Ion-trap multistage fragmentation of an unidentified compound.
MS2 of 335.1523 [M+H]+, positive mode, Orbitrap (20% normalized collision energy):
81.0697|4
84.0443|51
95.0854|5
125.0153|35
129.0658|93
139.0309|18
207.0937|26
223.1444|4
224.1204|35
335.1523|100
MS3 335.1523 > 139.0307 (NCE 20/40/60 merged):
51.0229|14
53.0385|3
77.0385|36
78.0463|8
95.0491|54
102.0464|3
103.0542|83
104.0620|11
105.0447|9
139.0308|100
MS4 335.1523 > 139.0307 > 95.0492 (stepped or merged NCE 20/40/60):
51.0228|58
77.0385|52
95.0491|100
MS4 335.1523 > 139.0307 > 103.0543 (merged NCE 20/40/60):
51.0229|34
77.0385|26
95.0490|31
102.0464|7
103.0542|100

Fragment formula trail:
C18H24ClN2O2+ -(C10H16N2O2)-> C8H8Cl+ -(ClH)-> C8H7+
Question: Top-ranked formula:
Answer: C18H23ClN2O2
Question: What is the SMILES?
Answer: c1cc(Cl)ccc1C1(CNC(=O)C2CCC(=O)N2)CCCCC1
